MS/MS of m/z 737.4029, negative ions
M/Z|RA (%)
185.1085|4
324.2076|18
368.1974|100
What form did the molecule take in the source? [2M-H]-. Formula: C21H27N3O3. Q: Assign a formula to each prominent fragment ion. 368.1974 C21H26N3O3-, 324.2076 C20H26N3O-, 185.1085 C12H13N2-. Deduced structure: Cc1cc(C)n(Cc2ccc(C(=O)N3CCCCC3CCC(=O)O)cc2)n1. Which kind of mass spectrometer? Bruker timsTOF Pro 2. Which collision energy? stepped 20/40/60 eV. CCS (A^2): 274.8.
